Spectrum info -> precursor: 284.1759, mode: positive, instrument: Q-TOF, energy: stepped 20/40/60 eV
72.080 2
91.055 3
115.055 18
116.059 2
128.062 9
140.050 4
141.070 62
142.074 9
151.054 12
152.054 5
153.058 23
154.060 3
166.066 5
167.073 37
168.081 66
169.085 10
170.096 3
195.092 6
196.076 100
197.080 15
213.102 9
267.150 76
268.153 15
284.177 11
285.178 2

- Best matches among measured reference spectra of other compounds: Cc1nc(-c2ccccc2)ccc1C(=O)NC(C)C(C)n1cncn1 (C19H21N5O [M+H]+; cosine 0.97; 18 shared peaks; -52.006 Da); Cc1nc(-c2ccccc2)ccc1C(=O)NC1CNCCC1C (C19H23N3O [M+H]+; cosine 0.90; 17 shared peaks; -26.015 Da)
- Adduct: [M+H]+
- State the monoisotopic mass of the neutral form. 283.1685
- Formula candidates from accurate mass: C17H21N3O (+0.6 ppm), C9H25N5O3S (+2.9 ppm), C12H21F4N3 (+5.2 ppm), C10H18FN9 (+6.0 ppm); 15 CHNOPSFCl formulas within 10 ppm
- Top-ranked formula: C17H21N3O
- Structure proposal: Cc1nc(-c2ccccc2)ccc1C(=O)NC(C)(C)CN
